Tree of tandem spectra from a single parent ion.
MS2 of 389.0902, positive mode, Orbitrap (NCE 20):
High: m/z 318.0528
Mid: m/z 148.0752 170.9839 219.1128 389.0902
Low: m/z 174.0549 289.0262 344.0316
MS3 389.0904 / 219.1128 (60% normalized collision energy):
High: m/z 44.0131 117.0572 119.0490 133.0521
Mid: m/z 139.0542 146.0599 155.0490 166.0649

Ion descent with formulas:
C19H18ClN2O5+, minus C7H3ClO3 gives C12H15N2O2+
1. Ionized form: [M+H]+
2. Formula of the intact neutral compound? C19H17ClN2O5
3. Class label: Phenols / Benzenediols
4. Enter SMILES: CCNC(=O)c1noc(-c2cc(Cl)c(O)cc2O)c1-c1ccc(OC)cc1
